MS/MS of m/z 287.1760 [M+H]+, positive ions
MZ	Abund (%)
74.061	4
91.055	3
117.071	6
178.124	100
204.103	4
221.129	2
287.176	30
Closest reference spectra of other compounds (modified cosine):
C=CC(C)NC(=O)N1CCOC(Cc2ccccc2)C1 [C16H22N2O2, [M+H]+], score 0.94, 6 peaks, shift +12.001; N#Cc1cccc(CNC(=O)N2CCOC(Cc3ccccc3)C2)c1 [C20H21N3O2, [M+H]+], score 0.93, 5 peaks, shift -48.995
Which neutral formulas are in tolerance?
C12H25F3N2S (-1.2 ppm), C17H22N2O2 (+2.1 ppm), C16H27ClO2 (-4.3 ppm), C10H19FN8O (+7.5 ppm); 16 CHNOPSFCl formulas within 10 ppm
Neutral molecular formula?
C17H22N2O2
MS2 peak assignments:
178.124 C11H16NO+, 117.071 C9H9+, 74.061 C3H8NO+
Molecular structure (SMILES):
O=C(NC1CC=CC1)N1CCOC(Cc2ccccc2)C1
Instrument:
Bruker timsTOF Pro 2
Collision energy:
20 eV
Collision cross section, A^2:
167.8
